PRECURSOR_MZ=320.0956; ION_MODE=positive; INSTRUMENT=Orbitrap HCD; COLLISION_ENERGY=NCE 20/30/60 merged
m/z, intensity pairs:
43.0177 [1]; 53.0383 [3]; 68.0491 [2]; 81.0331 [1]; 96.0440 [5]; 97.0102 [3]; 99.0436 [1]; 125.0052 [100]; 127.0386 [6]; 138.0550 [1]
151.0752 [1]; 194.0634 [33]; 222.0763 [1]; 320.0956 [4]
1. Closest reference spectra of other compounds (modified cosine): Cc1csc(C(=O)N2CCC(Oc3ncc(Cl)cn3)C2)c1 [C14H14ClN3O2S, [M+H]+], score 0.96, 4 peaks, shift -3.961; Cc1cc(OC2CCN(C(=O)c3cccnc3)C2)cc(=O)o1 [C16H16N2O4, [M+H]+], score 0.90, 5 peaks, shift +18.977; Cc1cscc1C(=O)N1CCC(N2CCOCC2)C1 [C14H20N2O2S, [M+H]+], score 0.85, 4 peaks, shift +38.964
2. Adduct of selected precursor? [M+H]+
3. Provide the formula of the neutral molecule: C16H17NO4S
4. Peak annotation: 194.0634 C10H12NOS+; 127.0386 C6H7O3+; 125.0052 C6H5OS+; 96.0440 C5H6NO+
5. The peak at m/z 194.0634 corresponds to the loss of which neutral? C6H6O3
6. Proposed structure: Cc1cc(OC2CCN(C(=O)c3ccc(C)s3)C2)cc(=O)o1
